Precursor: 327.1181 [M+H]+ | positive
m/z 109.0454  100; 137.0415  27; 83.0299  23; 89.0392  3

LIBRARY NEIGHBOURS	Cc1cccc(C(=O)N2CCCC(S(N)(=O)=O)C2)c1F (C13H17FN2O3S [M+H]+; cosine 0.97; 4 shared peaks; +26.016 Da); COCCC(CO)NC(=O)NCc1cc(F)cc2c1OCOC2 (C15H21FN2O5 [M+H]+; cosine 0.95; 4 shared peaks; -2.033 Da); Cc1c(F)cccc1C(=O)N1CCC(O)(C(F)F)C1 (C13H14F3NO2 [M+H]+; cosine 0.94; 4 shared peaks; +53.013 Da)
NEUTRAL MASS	326.1100
FORMULA	C15H19FN2O3S
FRAGMENTS	109.0454 C7H6F+
SMILES	Cc1ccc(C(=O)N2CCN3CCS(=O)(=O)CC3C2)cc1F
NAME	8-(3-fluoro-4-methylbenzoyl)-octahydro-2lambda6-pyrazino[2,1-c][1,4]thiazine-2,2-dione
INSTRUMENT	Bruker timsTOF Pro 2
COLLISION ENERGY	60 eV
CCS	178.2
